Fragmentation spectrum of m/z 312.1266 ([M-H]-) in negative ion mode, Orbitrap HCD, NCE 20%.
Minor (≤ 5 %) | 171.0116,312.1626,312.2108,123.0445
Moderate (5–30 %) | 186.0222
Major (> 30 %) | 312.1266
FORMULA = C15H23NO4S
PRECURSOR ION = C15H22NO4S-
SMILES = COc1cccc(S(=O)(=O)NCC(O)C2CCCCC2)c1
